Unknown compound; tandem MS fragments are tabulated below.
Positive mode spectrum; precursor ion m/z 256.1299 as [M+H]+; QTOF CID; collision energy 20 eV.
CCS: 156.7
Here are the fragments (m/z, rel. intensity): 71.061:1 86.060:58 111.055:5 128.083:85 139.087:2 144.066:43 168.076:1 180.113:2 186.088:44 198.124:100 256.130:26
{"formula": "C11H17N3O4", "groups": "amide; alcohol; morpholine", "smiles": "CC(C)c1nc(C2CN(C(=O)CO)CCO2)no1", "name": "2-hydroxy-1-{2-[5-(propan-2-yl)-1,2,4-oxadiazol-3-yl]morpholin-4-yl}ethan-1-one"}
